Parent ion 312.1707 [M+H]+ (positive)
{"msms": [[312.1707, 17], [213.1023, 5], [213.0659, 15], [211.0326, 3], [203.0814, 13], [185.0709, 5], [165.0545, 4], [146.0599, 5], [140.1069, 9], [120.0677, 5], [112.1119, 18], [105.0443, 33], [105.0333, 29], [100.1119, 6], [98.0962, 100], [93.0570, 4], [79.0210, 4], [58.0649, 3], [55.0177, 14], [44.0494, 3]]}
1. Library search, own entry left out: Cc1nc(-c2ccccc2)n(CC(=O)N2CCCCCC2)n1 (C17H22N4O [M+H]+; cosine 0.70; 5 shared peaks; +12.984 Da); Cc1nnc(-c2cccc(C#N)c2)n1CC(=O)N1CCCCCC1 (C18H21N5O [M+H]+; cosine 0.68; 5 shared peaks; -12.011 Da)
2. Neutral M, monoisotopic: 311.1634
3. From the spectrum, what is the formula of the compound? C18H21N3O2
4. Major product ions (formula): 213.0659 C12H9N2O2+; 203.0814 C11H11N2O2+; 185.0709 C11H9N2O+; 140.1069 C8H14NO+; 112.1119 C7H14N+; 100.1119 C6H14N+; 98.0962 C6H12N+; 55.0177 C3H3O+
5. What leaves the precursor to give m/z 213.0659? C6H13N
6. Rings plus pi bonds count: 10
7. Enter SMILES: O=C(Cn1cnc(-c2ccccc2)cc1=O)N1CCCCCC1
8. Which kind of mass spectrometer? Orbitrap ID-X
9. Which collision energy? NCE 45
